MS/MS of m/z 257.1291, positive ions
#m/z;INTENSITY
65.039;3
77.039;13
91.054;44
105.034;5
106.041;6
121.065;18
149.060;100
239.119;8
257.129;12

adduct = [M+H]+
formula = C15H16N2O2
diagnostic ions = 105.034 = benzoyl; 77.039 = phenyl
smiles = COc1cc(C(=O)NCc2ccccn2)ccc1C
instrument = Bruker timsTOF Pro 2
collision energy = 20/40/60 eV combined
ccs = 162.0
